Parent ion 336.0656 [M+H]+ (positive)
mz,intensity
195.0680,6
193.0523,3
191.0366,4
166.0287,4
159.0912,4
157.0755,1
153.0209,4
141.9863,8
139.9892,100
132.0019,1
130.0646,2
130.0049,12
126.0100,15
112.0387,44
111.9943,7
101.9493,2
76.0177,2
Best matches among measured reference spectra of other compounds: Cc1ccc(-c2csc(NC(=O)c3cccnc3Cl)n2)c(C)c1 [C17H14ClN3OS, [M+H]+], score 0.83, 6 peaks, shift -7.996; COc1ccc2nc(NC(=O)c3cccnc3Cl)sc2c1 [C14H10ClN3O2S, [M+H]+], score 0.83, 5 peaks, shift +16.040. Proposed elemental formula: C16H15Cl2N3O. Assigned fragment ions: 139.9892 C6H3ClNO+, 126.0100 C6H5ClN+, 111.9943 C5H3ClN+. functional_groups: amide; aniline nitrogen; benzene ring; pyridine; pyrrolidine; aryl chloride. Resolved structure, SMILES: O=C(Nc1cccc(Cl)c1N1CCCC1)c1cccnc1Cl. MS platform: Orbitrap ID-X. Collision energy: 60% (normalized).
